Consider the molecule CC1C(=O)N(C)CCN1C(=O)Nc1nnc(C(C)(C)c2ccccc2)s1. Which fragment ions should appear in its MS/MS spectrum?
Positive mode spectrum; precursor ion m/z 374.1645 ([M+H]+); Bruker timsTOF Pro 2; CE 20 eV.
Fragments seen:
S (30-100%): 374.166 [C18H24N5O2S+], 246.070 [C12H12N3OS+], 129.103 [C6H13N2O+], 127.088 [C6H11N2O+] | M (5-30%): 155.082 [C7H11N2O2+] | W (0-5%): 119.087 [C9H11+], 101.108 [C5H13N2+]
